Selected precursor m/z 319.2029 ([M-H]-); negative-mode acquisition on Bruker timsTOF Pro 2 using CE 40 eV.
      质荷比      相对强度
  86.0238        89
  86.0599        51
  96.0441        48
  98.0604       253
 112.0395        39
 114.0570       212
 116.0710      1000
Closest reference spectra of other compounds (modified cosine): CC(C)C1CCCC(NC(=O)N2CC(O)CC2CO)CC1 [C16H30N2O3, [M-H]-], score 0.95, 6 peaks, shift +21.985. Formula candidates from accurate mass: C18H28N2O3 (+0.6 ppm), C13H29ClN6O (+3.2 ppm), C16H33O4P (-4.6 ppm), C14H24N8O (+9.0 ppm), C15H32N2O3S (-10.0 ppm); 15 CHNOPSFCl formulas within 10 ppm. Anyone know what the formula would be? C18H28N2O3. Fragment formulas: 116.0710 C5H10NO2-; 114.0570 C5H8NO2-; 98.0604 C5H8NO-. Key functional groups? alcohol; urea; benzene ring; pyrrolidine. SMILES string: CC(C)C(CNC(=O)N1CC(O)CC1CO)Cc1ccccc1. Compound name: (2S,4S)-N-(2-benzyl-3-methylbutyl)-4-hydroxy-2-(hydroxymethyl)pyrrolidine-1-carboxamide.
